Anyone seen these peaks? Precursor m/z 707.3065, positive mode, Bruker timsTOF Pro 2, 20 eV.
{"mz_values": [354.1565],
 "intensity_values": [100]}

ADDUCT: [2M+H]+
NEUTRAL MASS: 353.1488
FORMULA: C18H19N5O3
